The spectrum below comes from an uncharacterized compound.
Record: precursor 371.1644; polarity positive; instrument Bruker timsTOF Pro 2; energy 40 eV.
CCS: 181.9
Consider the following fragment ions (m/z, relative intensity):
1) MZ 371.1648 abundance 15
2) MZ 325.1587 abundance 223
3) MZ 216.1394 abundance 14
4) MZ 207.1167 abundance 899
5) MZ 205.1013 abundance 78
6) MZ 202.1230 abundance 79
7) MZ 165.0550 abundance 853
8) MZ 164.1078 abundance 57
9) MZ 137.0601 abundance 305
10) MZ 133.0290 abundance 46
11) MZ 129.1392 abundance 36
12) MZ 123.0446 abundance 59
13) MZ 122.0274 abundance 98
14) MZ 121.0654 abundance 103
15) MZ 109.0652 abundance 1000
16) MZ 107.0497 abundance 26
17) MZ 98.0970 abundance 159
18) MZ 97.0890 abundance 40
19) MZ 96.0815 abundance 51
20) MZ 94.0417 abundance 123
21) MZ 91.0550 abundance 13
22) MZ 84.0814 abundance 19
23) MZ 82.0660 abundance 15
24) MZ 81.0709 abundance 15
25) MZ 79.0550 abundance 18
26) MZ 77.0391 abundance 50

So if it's [M+H]+, the molecule itself is 371.1644 - 1.0073 = 370.1571 Da.
82 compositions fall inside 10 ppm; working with C17H26N2O5S (+2.4 ppm; RDBE 6).
So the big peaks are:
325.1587 C16H25N2O3S+, loss of formic acid (or H2O + CO) (CH2O2)
165.0550 C9H9O3+, loss of C8H18N2O2S
137.0601 C8H9O2+, loss of C9H18N2O3S
109.0652 C7H9O+, loss of C10H18N2O4S
98.0970 C6H12N+, loss of C11H15NO5S
Answer: 2-(3-methoxyphenyl)-2-{3-[(N-methylmethanesulfonamido)methyl]piperidin-1-yl}acetic acid; C17H26N2O5S; COc1cccc(C(C(=O)O)N2CCCC(CN(C)S(C)(=O)=O)C2)c1
Other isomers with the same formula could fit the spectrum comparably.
